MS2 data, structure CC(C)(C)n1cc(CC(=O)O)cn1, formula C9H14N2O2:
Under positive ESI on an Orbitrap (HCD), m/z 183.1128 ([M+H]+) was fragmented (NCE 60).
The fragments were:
# m/z, intensidade
41.0386, 0.03
54.0339, 0.07
57.0699, 0.14
81.0447, 1.00
127.0505, 0.05
